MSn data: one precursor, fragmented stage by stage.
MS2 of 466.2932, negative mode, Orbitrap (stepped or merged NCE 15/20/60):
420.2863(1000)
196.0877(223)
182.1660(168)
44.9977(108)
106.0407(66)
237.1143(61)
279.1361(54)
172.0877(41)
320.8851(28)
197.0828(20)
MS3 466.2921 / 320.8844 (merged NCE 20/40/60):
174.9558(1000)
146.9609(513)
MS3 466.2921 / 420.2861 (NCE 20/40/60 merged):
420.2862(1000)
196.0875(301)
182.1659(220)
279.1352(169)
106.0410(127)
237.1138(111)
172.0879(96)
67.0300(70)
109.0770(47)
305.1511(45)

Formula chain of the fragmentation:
C25H36N7O2-, minus CH2O2 gives C24H34N7-
Adduct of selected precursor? [M+HCOO]-. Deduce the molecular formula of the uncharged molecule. C24H35N7. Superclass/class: Aminoquinolines and derivatives. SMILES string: CCN(CC)CCCC(C)Nc1nc(C)cc(Nc2ccc3nc(C)cc(N)c3c2)n1.
